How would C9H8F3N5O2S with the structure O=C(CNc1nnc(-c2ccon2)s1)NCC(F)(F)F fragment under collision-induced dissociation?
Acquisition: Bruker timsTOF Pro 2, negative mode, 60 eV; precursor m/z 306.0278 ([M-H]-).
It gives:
| mz | abundance |
| --- | --- |
| 68.994 | 0.34 |
| 113.014 | 0.67 |
| 132.031 | 0.16 |
| 140.027 | 0.13 |
| 165.021 | 0.21 |
| 184.066 | 0.03 |
| 185.027 | 1.00 |
